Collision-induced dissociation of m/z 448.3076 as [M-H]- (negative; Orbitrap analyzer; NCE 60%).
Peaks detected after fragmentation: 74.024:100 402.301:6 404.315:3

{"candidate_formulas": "C26H43NO5 (+1.7 ppm), C19H41ClFN9 (-1.9 ppm), C24H48FNOS2 (-2.8 ppm); 15 CHNOPSFCl formulas within 5 ppm", "formula": "C26H43NO5", "precursor_ion": "C26H42NO5-", "class": "Steroids and steroid derivatives / Bile acids, alcohols and derivatives", "np_class": "Terpenoids > Steroids > Cholane steroids", "name": "Glycodeoxycholic acid", "smiles": "CC(CCC(=O)NCC(=O)O)C1CCC2C3CCC4CC(O)CCC4(C)C3CC(O)C12C", "reported_from": "Streptomyces nigra, Caenorhabditis elegans"}
